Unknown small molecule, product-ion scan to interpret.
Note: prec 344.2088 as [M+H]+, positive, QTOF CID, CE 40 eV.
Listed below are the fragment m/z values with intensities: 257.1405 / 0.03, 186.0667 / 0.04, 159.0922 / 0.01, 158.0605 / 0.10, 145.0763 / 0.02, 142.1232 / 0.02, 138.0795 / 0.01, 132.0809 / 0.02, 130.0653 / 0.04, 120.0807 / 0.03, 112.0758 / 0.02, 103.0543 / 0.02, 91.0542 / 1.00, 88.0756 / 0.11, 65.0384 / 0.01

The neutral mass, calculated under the [M+H]+ assumption, is 344.2088 - 1.0073 = 343.2015 Da.
The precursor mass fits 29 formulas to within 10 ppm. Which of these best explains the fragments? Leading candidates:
C15H26FN5O3 -1.3 ppm, 82%
C18H25N5O2 +2.0 ppm, 99%
C16H30N3O3P -2.8 ppm, 84%
C13H26ClN9 +4.5 ppm, 85%
Most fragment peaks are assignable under C18H25N5O2, so it is kept (+2.0 ppm, RDBE 9).
Fragment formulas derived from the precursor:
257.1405 C14H17N4O+, loss of morpholine (C4H9NO)
186.0667 C10H8N3O+, loss of C8H18N2O
91.0542 C7H7+, loss of C11H19N5O2; benzyl/tropylium
88.0756 C4H10NO+, loss of C14H16N4O
Confirmed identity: 1-benzyl-N-[2-methyl-2-(morpholin-4-yl)propyl]-1H-1,2,3-triazole-4-carboxamide, C18H25N5O2, CC(C)(CNC(=O)c1cn(Cc2ccccc2)nn1)N1CCOCC1
